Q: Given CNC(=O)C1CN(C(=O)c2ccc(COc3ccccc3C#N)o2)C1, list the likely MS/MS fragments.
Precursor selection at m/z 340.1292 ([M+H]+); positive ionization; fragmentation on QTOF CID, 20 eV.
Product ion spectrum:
137.0480 [2]; 179.0585 [3]; 193.0984 [2]; 221.0929 [20]; 222.1006 [100]; 226.0505 [11]; 255.0770 [12]; 297.0871 [3]; 340.1298 [43]
CCS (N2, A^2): 179.3
